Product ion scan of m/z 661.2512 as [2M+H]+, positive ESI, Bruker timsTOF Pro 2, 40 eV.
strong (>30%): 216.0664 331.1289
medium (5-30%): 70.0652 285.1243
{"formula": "C17H18N2O5", "rdbe": "10", "smiles": "c1cc(C(=O)N2CCCC2C(=O)O)ccc1CC1CC(=O)NC1=O", "name": "1-{4-[(2,5-dioxopyrrolidin-3-yl)methyl]benzoyl}pyrrolidine-2-carboxylic acid"}
